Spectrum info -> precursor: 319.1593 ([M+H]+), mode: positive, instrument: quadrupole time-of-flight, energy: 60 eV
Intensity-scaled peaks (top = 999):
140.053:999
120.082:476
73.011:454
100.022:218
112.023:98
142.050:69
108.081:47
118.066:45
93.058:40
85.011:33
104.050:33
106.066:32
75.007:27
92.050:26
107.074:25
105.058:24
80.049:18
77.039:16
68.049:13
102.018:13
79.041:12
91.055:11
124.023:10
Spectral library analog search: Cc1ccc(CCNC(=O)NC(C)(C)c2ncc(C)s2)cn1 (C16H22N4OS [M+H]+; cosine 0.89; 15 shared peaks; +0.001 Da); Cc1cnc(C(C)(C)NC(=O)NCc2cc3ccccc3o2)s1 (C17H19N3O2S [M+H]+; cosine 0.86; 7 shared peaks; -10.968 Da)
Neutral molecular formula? C16H22N4OS
Fragment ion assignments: 140.053 C7H10NS+, 120.082 C8H10N+, 118.066 C8H8N+, 108.081 C7H10N+, 106.066 C7H8N+, 104.050 C7H6N+, 100.022 C4H6NS+, 93.058 C6H7N+
Write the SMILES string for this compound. N(CC(C)c1ccncc1)C(=O)NC(C)(C)c1ncc(C)s1
